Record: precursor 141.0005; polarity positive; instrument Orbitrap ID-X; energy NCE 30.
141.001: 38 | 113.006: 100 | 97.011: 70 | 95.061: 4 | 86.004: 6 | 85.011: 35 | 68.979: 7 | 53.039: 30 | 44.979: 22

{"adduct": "[M+H-H2O]+", "candidate_formulas": "C6H6O3S (+0.1 ppm), C4H8F2S2 (+1.5 ppm)", "formula": "C6H6O3S", "fragments": "113.006 C5H5OS+, 97.011 C5H5S+, 85.011 C4H5S+, 68.979 C3HS+"}
